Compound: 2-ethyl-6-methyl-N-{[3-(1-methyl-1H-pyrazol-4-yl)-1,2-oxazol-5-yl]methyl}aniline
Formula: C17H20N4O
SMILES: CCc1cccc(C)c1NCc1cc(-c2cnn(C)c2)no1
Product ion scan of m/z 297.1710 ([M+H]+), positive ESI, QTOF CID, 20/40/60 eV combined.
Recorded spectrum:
```text
91.0546[3%]
120.0815[100%]
132.0816[3%]
133.0892[8%]
135.1051[79%]
148.1125[13%]
162.0668[3%]
297.1713[7%]
```
Ion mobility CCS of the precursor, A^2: 178.5
